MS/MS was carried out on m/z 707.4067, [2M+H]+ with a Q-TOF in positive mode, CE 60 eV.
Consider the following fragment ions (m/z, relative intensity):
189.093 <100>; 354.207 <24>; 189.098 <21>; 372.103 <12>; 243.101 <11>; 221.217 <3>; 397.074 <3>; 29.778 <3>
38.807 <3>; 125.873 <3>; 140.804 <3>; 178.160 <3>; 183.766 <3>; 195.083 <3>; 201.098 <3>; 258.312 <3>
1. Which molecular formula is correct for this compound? C22H27NO3
2. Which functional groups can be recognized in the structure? amide; phenol; benzene ring
3. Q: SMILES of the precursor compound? CC(C)(C)c1ccc(O)c(NC(=O)c2cccc(C3CCCOC3)c2)c1
